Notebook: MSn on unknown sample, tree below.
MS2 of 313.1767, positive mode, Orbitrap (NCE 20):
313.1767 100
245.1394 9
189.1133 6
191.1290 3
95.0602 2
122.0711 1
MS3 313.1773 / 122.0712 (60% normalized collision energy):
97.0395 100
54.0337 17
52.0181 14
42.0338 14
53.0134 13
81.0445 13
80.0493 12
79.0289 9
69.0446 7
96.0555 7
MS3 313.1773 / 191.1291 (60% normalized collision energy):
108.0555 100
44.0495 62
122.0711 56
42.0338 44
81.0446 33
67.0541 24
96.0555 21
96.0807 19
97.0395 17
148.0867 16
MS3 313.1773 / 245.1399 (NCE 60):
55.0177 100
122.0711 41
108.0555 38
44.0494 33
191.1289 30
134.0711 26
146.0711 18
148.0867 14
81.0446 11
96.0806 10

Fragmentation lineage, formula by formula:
C16H21N6O+, minus C10H13N3O gives C6H8N3+
C16H21N6O+, minus C6H6N2O gives C10H15N4+
C16H21N6O+, minus C3H4N2 gives C13H17N4O+
Q: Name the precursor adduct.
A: [M+H]+
Q: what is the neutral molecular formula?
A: C16H20N6O
Q: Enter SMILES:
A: CC(C(=O)N1CC2CN(c3ncccn3)CC2C1)n1cccn1
